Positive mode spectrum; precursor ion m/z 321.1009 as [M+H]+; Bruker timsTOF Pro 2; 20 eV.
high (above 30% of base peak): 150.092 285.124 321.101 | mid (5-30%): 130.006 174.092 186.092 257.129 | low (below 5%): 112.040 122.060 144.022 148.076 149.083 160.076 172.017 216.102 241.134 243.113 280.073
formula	C16H17ClN2O3
smiles	Cc1noc(Cl)c1CCC(=O)N1CCCc2cccc(O)c21
